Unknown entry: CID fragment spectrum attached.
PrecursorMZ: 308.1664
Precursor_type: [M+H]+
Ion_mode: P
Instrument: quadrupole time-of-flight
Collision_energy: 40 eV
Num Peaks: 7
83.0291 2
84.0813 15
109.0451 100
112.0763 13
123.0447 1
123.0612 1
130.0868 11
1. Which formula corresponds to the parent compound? C17H22FNO3
2. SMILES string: CC(CCc1ccccc1F)C(=O)N1CCCC(C(=O)O)C1
3. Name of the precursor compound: 1-[4-(2-fluorophenyl)-2-methylbutanoyl]piperidine-3-carboxylic acid
